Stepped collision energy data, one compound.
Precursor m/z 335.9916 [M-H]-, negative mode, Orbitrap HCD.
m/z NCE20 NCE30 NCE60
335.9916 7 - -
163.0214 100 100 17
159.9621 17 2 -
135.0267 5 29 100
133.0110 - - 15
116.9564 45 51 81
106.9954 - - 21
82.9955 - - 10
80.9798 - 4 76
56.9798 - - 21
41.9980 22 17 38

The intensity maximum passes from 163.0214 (C9H7OS-) at low energy to 135.0267 (C8H7S-) at high energy.
Fragments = 163.0214 C9H7OS-; 159.9621 C5H3ClNOS-; 135.0267 C8H7S-; 133.0110 C8H5S-; 116.9564 C4H2ClS-; 106.9954 C6H3S-; 82.9955 C4H3S-; 80.9798 C4HS-
Formula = C15H12ClNO2S2
Smiles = O=C(NCC(c1ccco1)c1cccs1)c1ccc(Cl)s1
